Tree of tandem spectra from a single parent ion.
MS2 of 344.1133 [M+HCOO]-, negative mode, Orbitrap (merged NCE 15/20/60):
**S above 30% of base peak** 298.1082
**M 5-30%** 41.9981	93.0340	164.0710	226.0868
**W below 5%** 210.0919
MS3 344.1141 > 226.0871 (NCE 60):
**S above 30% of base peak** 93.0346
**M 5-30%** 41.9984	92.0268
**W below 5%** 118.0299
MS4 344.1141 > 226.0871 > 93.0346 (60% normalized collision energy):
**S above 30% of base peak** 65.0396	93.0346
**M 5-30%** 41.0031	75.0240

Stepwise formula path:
C18H18NO6- -(C4H6O4)-> C14H12NO2- -(C8H7NO)-> C6H5O-
{"formula": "C17H17NO4", "smiles": "CCOc1ccc(C(=O)NCc2cccc(C(=O)O)c2)cc1"}
